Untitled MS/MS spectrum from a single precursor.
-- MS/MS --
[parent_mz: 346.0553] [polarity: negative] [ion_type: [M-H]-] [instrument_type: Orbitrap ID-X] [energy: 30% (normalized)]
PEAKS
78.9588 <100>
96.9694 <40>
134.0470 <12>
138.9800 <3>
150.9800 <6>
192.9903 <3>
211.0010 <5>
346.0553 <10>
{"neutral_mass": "347.0631", "precursor_ion": "C10H13N5O7P-", "formula": "C10H14N5O7P", "class": "Purine nucleotides / Purine ribonucleotides", "name": "5'-adenylic acid", "smiles": "c12ncn(C3OC(COP(=O)(O)O)C(O)C3O)c1ncnc2N"}
